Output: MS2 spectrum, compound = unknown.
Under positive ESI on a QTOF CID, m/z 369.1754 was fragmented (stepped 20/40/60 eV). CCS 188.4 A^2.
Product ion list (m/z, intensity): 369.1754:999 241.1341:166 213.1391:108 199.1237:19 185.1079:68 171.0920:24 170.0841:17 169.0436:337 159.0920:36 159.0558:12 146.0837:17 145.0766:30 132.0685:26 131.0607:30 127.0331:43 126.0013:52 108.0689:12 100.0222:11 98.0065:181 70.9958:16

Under [M+H]+, neutral M equals 369.1754 - 1.0073 = 368.1681 Da.
At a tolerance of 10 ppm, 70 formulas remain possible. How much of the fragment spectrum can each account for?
C17H25FN4O2S -0.3 ppm, 96%
C18H29N2O2PS -1.7 ppm, 96%
C20H24N4OS +2.8 ppm, 96%
C10H22F2N10OS +3.9 ppm, 89%
Candidate C20H24N4OS preferred (+2.8 ppm, RDBE 11); candidates such as C17H25FN4O2S achieve the same coverage only with more heteroatom kinds.
Assign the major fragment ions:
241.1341 C15H17N2O+, loss of C5H8N2S
213.1391 C14H17N2+, loss of C6H8N2OS
185.1079 C12H13N2+, loss of C8H12N2OS
169.0436 C7H9N2OS+, loss of C13H16N2
159.0920 C10H11N2+, loss of C10H14N2OS
131.0607 C8H7N2+, loss of C12H18N2OS
127.0331 C5H7N2S+, loss of C15H18N2O
126.0013 C5H4NOS+, loss of C15H21N3
98.0065 C4H4NS+, loss of C16H21N3O
Which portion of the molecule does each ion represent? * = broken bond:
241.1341 *C(=O)Cn1c(C2CCCCC2)nc2ccccc21
213.1391 *Cn1c(C2CCCCC2)nc2ccccc21
169.0436 *CC(=O)N(C)Cc1cscn1
131.0607 *Cn1c(*)nc2ccccc21
Structure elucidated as CN(Cc1cscn1)C(=O)Cn1c(C2CCCCC2)nc2ccccc21; its formula is C20H24N4OS.
